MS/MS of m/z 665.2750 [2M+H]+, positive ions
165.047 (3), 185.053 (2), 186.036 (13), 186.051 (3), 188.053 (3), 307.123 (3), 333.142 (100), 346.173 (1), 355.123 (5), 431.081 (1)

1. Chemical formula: C18H18F2N2O2
2. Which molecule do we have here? 2-[2-(2,2-difluoroethoxy)pyridine-3-carbonyl]-1-methyl-1,2,3,4-tetrahydroisoquinoline
3. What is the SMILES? c1ccc2c(c1)CCN(C(=O)c1cccnc1OCC(F)F)C2C
4. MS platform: Bruker timsTOF Pro 2
5. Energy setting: stepped 20/40/60 eV
6. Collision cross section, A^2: 237.9
